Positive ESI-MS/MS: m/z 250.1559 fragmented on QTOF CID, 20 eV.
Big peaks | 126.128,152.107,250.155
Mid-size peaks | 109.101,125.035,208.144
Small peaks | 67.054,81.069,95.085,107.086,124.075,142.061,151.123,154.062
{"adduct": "[M+H]+", "formula": "C13H19N3O2", "smiles": "Cc1cc(NC(=O)N2CCC3(CCC3)CC2)no1"}
